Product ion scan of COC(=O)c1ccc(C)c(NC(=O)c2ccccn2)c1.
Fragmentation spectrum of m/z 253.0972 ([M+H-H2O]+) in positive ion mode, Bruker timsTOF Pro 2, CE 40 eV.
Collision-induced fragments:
>30%: 194.083 [C13H10N2+] / 193.077 [C13H9N2+] / 192.069 [C13H8N2+] / 121.065 [C8H9O+] / 91.054 [C7H7+] / 89.039 [C7H5+] | 5-30%: 221.070 [C14H9N2O+] / 167.073 / 166.065 / 149.063 / 134.037 [C8H6O2+] / 133.029 [C8H5O2+] / 119.051 [C8H7O+] / 117.034 [C8H5O+] / 106.043 [C7H6O+] / 105.033 [C7H5O+] / 90.048 [C7H6+] / 78.046 / 78.035 [C5H4N+] / 77.040 [C6H5+]
